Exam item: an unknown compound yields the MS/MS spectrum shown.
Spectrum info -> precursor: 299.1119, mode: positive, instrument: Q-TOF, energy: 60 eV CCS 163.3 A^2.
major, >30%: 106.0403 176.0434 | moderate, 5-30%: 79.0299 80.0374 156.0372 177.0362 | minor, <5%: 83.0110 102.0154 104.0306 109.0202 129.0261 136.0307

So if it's [M+H]+, the molecule itself is 299.1119 - 1.0073 = 298.1046 Da.
The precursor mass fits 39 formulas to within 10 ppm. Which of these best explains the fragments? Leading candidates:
C13H13F3N4O +1.6 ppm, 100%
C11H10N10O +2.4 ppm, 96%
C9H15N8O2P -3.1 ppm, 95%
C13H16F2N4S -5.9 ppm, 99%
C10H14N6O5 +6.9 ppm, 95%
Product-ion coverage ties C13H13F3N4O with C13H16F2N4S; formula assigned as C13H13F3N4O (+1.6 ppm, RDBE 8).
Fragment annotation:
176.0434 C6H5F3N3+, loss of C7H9NO
129.0261 C5H3F2N2+, loss of C8H11FN2O
109.0202 C5H2FN2+, loss of C8H12F2N2O
106.0403 C5H4N3+, loss of C8H10F3NO
80.0374 C4H4N2+, loss of C9H10F3N2O
Fragment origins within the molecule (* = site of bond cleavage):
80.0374 *Cn1ccc(*)n1
Result: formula C13H13F3N4O, SMILES CCN(C(=O)c1ccn(CC(F)(F)F)n1)c1ccncc1
